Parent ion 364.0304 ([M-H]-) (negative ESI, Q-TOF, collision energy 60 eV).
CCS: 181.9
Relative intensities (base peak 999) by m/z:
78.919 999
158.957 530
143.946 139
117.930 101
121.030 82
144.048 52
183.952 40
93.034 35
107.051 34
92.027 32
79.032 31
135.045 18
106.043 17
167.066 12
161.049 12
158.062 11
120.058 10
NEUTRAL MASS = 365.0375
FORMULA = C15H16BrN3O3
SMILES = Cc1n[nH]c(C(=O)N2CCOC(c3cccc(O)c3)C2)c1Br
